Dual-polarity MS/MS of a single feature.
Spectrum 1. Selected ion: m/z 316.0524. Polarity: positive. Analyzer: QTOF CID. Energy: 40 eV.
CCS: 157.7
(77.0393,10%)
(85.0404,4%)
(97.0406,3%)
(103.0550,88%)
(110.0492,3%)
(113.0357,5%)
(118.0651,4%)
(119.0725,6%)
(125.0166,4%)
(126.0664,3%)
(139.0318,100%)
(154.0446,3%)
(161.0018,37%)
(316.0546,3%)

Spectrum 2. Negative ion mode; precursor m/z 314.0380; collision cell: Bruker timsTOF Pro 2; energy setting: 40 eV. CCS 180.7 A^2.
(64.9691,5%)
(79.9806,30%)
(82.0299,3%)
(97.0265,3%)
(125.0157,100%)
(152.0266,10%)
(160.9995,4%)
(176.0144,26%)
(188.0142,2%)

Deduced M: 315.0451 from 316.0524 as [M+H]+; 315.0453 from 314.0380 as [M-H]-.
Molecular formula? C12H14ClN3O3S. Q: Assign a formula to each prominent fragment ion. from the [M-H]- precursor, 152.0266 C8H7ClN-, 125.0157 C7H6Cl-, 79.9806 H2NO2S-, 64.9691 HO2S-. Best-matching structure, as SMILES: Cc1onc(N)c1S(=O)(=O)NCCc1cccc(Cl)c1.
